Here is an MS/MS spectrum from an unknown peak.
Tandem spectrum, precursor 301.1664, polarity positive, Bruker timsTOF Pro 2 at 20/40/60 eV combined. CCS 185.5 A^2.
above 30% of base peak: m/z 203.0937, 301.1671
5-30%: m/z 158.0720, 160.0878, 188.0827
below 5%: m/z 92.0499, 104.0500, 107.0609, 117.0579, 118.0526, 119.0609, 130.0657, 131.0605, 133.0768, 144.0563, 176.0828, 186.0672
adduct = [M+H]+
fragments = 203.0937 C10H11N4O+, 188.0827 C10H10N3O+, 186.0672 C10H8N3O+, 160.0878 C9H10N3+, 158.0720 C9H8N3+, 119.0609 C7H7N2+
formula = C16H20N4O2
groups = amide; alcohol; pyridine; pyrazole
name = 5-(1-methyl-1H-pyrazol-4-yl)-N-[(1r,4r)-4-hydroxycyclohexyl]pyridine-3-carboxamide
smiles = O=C(NC1CCC(O)CC1)c1cncc(-c2cnn(C)c2)c1
